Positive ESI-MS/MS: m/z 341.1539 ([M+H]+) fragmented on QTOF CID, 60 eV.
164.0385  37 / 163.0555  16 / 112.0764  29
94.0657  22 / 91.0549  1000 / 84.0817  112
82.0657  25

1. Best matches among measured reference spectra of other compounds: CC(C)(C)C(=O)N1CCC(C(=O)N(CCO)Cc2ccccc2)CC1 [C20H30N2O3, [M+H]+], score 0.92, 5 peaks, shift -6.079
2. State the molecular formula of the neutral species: C16H24N2O4S
3. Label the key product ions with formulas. 164.0385 C5H10NO3S+; 91.0549 C7H7+; 84.0817 C5H10N+
4. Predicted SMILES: CCCC(NS(=O)(=O)N1CCC(C(=O)O)CC1)c1ccccc1
